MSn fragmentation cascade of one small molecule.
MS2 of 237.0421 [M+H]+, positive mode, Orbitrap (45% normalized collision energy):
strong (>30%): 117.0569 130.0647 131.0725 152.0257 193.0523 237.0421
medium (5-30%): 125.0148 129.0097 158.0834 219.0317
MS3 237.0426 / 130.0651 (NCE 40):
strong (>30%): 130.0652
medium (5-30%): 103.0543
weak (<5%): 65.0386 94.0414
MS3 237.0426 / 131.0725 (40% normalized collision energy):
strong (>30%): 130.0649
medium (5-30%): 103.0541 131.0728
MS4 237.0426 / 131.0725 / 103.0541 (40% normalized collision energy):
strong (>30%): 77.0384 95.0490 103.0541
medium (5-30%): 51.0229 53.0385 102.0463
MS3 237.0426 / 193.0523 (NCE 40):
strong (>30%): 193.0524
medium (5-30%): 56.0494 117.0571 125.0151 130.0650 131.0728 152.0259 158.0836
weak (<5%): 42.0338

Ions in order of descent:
C11H10ClN2O2+, minus CO2 gives C10H10ClN2+
FORMULA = C11H9ClN2O2
SMILES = Cc1c(C(=O)O)cnn1-c1cccc(Cl)c1
